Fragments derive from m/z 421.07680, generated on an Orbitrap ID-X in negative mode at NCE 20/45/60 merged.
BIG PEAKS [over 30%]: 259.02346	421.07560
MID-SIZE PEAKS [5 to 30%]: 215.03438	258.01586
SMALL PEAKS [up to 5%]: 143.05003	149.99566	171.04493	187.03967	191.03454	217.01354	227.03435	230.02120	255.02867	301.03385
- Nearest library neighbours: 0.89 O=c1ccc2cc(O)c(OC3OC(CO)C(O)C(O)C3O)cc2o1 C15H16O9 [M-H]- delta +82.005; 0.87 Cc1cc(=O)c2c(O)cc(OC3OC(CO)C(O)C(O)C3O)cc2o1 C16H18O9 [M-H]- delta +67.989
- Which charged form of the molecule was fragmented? [M-H]-
- Candidate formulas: C13H22ClF6O4P (-1.8 ppm), C19H18O11 (-2.0 ppm), C19H20ClF4O2P (+3.6 ppm), C12H18N6O9S (-3.6 ppm), C23H18O6S (+3.9 ppm); 144 CHNOPSFCl formulas within 5 ppm
- MolecularFormula: C19H18O11
- Class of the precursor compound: Benzopyrans / 1-benzopyrans
- Which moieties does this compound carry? phenol, alcohol, glycoside, benzene ring
- Can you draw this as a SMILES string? O=c1c2c(O)cc(OC3OC(CO)C(O)C(O)C3O)cc2oc2c(O)ccc(O)c12
